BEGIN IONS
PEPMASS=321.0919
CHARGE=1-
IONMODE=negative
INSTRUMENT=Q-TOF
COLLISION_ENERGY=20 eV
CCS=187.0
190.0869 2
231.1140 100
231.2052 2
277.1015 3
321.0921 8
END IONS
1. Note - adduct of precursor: [M-H]-
2. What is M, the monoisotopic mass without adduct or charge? 322.0987
3. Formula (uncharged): C15H18N2O4S
4. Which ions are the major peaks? 231.1140 C13H15N2O2-
5. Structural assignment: CC(=O)NCc1ccc(C(=O)NC2(C(=O)O)CCSC2)cc1
